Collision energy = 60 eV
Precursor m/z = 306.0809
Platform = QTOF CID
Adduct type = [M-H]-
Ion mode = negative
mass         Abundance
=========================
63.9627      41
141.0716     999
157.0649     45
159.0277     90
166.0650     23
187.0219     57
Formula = C15H17NO4S
Smiles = Cc1ccc2ccccc2c1S(=O)(=O)N(C)C(C)C(=O)O
